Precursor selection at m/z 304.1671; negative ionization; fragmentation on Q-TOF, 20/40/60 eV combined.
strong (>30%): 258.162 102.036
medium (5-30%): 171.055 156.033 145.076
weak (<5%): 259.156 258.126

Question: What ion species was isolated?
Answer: [M+HCOO]-
Question: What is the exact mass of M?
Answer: 259.1685
Question: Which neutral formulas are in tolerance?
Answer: C15H21N3O (+1.7 ppm), C12H22FN3O2 (-2.7 ppm), C8H18FN9 (+7.6 ppm); 6 CHNOPSFCl formulas within 10 ppm
Question: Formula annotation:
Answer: C15H21N3O
Question: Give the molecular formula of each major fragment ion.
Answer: 258.162 C15H20N3O-; 156.033 C9H4N2O-; 145.076 C9H9N2-; 102.036 C7H4N-
Question: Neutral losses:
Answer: CH2O2 (formic acid from the adduct) to 258.162
Question: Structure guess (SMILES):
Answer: CCC(C)(C)NC(=O)NC(C)c1cccc(C#N)c1
